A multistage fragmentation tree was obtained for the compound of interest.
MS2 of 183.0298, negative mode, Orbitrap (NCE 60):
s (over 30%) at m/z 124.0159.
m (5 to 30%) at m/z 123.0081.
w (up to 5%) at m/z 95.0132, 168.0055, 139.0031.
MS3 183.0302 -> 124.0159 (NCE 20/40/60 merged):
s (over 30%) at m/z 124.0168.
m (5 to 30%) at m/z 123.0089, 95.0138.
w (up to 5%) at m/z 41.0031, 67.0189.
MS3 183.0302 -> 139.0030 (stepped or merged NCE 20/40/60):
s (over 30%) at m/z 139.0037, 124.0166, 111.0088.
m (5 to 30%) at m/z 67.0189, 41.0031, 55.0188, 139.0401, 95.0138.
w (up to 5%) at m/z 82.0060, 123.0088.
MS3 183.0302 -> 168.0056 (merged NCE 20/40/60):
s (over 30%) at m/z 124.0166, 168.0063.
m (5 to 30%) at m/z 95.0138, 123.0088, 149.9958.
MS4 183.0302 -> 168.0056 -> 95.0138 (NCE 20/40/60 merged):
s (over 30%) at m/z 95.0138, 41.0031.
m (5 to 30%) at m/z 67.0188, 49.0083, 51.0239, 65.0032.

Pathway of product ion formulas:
C8H7O5- -(C2H3O2)-> C6H4O3-
C8H7O5- -(C2H4O)-> C6H3O4-
C8H7O5- -(CH3)-> C7H4O5- -(C2HO3)-> C5H3O2-
Q: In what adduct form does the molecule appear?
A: [M-H]-
Q: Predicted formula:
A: C8H8O5
Q: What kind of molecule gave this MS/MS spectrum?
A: Benzenoids / Benzene and substituted derivatives
Q: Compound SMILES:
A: COc1ccc(C(=O)O)c(O)c1O
Q: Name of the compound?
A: 2,3-Dihydroxy-4-methoxybenzoic acid
